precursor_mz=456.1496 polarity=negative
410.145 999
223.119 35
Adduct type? [M+HCOO]-. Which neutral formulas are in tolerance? C24H21N5S (-0.9 ppm), C18H20F3N5O3 (-1.0 ppm), C12H28ClF2N5O4S (-1.1 ppm), C10H22ClF4N9O2 (-1.7 ppm), C13H29ClF2N3O5P (+3.1 ppm); 73 CHNOPSFCl formulas within 5 ppm. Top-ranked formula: C18H20F3N5O3. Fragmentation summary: 410.145 C18H19F3N5O3-, 223.119 C10H15N4O2-. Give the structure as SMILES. COc1cc(N2CCN(C(=O)Nc3cccc(C(F)(F)F)c3)CC2)nc(OC)n1. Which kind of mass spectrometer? Orbitrap ID-X. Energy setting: 15% (normalized).
